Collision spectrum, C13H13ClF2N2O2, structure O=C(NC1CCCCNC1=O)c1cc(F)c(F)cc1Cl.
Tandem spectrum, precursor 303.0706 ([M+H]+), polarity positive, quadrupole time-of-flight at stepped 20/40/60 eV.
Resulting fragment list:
strong (>30%): 84.0811 146.9812 174.9762 285.0606 303.0714
medium (5-30%): 96.9843 112.0121 112.0761
weak (<5%): 69.0703 70.0656 173.9924
CCS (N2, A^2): 161.3
